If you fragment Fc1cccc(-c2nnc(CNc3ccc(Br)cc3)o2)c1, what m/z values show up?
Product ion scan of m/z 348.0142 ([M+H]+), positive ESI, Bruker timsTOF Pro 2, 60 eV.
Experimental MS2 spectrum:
74.016=6
75.021=6
76.031=6
77.039=18 [C6H5+]
78.047=10
90.033=9 [C6H4N+]
95.030=59 [C6H4F+]
104.050=100 [C7H6N+]
105.058=97
110.037=3
110.041=5
122.041=17
123.024=29
131.062=4
137.052=9 [C7H6FN2+]
154.949=18 [C6H4Br+]
170.967=6
183.973=38
